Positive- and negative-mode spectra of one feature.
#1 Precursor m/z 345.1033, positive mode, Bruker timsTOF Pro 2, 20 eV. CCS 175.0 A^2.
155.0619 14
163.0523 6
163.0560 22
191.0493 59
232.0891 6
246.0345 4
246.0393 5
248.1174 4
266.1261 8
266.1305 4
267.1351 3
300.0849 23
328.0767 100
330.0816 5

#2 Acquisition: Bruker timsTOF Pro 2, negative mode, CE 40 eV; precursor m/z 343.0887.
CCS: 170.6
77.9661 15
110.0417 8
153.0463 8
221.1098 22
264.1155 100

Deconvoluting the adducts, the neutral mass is 344.0960 from 345.1033 as [M+H]+; 344.0960 from 343.0887 as [M-H]-.
Which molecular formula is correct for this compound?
C13H17FN4O4S
For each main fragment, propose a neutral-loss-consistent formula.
from the [M-H]- precursor, 264.1155 C13H15FN3O2-; 221.1098 C12H14FN2O-; 110.0417 C6H5FN-; 77.9661 NO2S-
Proposed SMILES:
NC(=O)c1cc(NC(=O)C2CCN(S(N)(=O)=O)CC2)ccc1F
